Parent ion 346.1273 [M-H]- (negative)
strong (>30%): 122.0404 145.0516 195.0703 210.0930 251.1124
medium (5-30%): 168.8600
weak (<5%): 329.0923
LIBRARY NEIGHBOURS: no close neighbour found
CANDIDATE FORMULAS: C16H20F3NO4 (+0.4 ppm), C15H18FN7S (+5.0 ppm), C11H27ClN3O5P (-9.0 ppm), C11H27ClFN5S2 (-10.0 ppm); 68 CHNOPSFCl formulas within 10 ppm
FORMULA: C16H20F3NO4
GROUPS: carboxylic acid; methoxy; tertiary amine; benzene ring; piperidine; trifluoromethyl
SMILES: COc1cccc(C(C(=O)O)N2CCC(OC)(C(F)(F)F)CC2)c1
INSTRUMENT: Bruker timsTOF Pro 2
COLLISION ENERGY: 40 eV
CCS: 202.6
